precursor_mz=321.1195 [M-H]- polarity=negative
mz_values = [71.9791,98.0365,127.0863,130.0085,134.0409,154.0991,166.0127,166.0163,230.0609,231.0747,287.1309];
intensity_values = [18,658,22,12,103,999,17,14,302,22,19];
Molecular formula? C15H19FN4OS. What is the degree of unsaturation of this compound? 8. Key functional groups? amide; benzene ring; aryl fluoride. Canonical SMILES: CC(C)(C)NC(=O)CNc1nnc(Cc2ccc(F)cc2)s1. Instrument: Bruker timsTOF Pro 2. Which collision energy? 40 eV. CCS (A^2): 184.2.
